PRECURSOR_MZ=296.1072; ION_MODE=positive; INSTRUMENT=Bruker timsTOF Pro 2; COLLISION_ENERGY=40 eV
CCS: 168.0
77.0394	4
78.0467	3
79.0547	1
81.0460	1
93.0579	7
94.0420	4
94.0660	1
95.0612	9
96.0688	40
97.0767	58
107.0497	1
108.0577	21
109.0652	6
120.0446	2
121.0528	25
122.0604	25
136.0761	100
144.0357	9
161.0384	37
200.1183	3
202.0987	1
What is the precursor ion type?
[M+H]+
Anyone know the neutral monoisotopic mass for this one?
295.0991
Chemical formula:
C13H17N3O3S
Note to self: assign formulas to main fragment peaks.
136.0761 C8H10NO+, 122.0604 C7H8NO+, 121.0528 C7H7NO+, 97.0767 C5H9N2+, 96.0688 C5H8N2+
Candidate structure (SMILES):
COc1ccc(N(C)S(=O)(=O)c2c(C)n[nH]c2C)cc1
